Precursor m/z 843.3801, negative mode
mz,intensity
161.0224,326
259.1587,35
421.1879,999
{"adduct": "[2M-H]-", "formula": "C21H25F3N4O2", "instrument": "Bruker timsTOF Pro 2", "collision_energy": "40 eV", "ccs": "285.2"}
